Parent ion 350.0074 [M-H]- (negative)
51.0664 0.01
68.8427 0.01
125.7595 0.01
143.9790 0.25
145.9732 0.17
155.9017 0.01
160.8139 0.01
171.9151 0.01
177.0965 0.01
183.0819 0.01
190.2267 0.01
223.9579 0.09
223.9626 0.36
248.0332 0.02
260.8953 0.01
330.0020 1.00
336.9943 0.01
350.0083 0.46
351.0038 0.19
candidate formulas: C11H15Cl2N5S2 (+0.2 ppm), C13H12ClF2NO4S (+0.9 ppm), C12H10ClF3N3O2P (-1.3 ppm), C10H11Cl2F4N3O2 (-5.0 ppm), C12HF4N7O2 (+5.4 ppm); 126 CHNOPSFCl formulas within 10 ppm
formula: C13H12ClF2NO4S
groups: carboxylic acid; sulfonamide; benzene ring; pyrrolidine; aryl fluoride; aryl chloride
smiles: c1(F)ccc(Cl)c(S(=O)(=O)N2C3CCC2C(C(=O)O)C3)c1F
name: 7-(6-chloro-2,3-difluorobenzenesulfonyl)-7-azabicyclo[2.2.1]heptane-2-carboxylic acid
instrument: Bruker timsTOF Pro 2
collision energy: stepped 20/40/60 eV
ccs: 171.9
